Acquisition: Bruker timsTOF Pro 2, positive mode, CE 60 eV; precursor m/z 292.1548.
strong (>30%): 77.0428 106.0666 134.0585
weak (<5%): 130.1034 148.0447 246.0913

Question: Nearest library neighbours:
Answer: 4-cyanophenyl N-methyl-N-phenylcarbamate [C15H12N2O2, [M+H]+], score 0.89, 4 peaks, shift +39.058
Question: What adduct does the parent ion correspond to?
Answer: [M+H]+
Question: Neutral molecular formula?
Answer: C16H21NO4
Question: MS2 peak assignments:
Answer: 134.0585 C8H8NO+, 106.0666 C7H8N+
Question: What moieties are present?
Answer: carboxylic acid, amide, benzene ring
Question: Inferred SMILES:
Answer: Cc1cc(NC(=O)C2C(C)OC(C)C2C)ccc1C(=O)O
Question: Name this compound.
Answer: 2-methyl-4-(2,4,5-trimethyloxolane-3-amido)benzoic acid
